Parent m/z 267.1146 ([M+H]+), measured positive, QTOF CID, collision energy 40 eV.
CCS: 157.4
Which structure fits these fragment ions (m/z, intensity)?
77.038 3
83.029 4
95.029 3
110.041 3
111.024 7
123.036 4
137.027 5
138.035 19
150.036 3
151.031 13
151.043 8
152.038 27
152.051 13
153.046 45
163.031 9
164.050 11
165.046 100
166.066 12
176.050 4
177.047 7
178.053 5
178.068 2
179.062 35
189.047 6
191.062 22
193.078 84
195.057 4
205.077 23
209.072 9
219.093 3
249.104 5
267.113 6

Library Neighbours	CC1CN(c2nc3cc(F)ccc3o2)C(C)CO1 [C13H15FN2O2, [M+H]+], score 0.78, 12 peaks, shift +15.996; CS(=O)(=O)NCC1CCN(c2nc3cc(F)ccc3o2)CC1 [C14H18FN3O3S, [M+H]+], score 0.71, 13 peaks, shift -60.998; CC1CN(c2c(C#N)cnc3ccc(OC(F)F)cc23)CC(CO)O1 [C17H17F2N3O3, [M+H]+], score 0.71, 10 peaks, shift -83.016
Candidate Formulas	C14H19O3P (+0.5 ppm), C13H15FN2O3 (+2.5 ppm), C12H20ClFO3 (-4.4 ppm), C8H15F5N2O2 (+7.3 ppm); 21 CHNOPSFCl formulas within 10 ppm
Formula	C13H15FN2O3
Precursor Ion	C13H16FN2O3+
Fragments	193.078 C10H10FN2O+; 165.046 C8H6FN2O+; 153.046 C7H6FN2O+
Smiles	c1ccc(F)c2nc(N3CC(C)OC(CO)C3)oc12
